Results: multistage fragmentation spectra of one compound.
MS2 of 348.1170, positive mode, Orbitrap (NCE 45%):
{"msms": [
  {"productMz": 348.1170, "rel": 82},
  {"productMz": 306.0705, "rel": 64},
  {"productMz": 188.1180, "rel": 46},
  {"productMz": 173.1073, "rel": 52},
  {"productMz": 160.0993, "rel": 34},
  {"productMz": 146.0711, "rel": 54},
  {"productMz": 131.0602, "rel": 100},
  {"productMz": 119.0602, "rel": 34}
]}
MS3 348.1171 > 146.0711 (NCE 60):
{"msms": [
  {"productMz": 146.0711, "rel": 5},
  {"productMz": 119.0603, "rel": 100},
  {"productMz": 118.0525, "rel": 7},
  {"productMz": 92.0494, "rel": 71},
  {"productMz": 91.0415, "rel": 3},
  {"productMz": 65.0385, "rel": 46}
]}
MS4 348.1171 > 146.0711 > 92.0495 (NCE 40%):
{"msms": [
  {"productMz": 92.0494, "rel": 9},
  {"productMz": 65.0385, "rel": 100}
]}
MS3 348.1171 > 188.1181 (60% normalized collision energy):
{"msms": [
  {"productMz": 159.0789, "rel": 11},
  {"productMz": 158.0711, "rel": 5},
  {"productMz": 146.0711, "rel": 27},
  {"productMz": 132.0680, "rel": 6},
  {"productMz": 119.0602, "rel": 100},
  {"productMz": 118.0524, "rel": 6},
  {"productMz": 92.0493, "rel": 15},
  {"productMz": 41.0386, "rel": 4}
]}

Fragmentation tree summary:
C17H19FN3O2S+ -(C9H11FO2S)-> C8H8N3+ -(C2H2N2)-> C6H6N+
C17H19FN3O2S+ -(C6H5FO2S)-> C11H14N3+
Selected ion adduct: [M+H]+
What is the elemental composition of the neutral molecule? C17H18FN3O2S
Give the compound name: 4-FLUORO-N-[(1-PROPYL-1H-1,3-BENZODIAZOL-5-YL)METHYL]BENZENE-1-SULFONAMIDE
Annotation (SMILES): CCCn1cnc2cc(CNS(=O)(=O)c3ccc(F)cc3)ccc21
